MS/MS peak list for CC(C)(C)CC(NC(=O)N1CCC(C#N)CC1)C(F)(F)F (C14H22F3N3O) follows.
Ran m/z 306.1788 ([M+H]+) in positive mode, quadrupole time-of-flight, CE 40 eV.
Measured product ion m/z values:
286.172 96
137.071 652
136.087 27
111.092 668
110.060 33
109.076 87
94.065 999
93.058 46
92.049 28
84.081 107
83.060 21
82.065 34
77.039 58
68.049 102
67.054 143
